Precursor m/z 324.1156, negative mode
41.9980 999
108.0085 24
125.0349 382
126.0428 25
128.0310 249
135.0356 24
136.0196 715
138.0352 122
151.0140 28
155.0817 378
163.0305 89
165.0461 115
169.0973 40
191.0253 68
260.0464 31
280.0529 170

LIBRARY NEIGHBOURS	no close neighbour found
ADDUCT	[M-H]-
FORMULA	C15H17F2N3O3
SMILES	CCC1(CC)NC(=O)N(CC(=O)Nc2ccc(F)cc2F)C1=O
NAME	2-(4,4-diethyl-2,5-dioxoimidazolidin-1-yl)-N-(2,4-difluorophenyl)acetamide
INSTRUMENT	Orbitrap ID-X
COLLISION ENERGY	NCE 60%
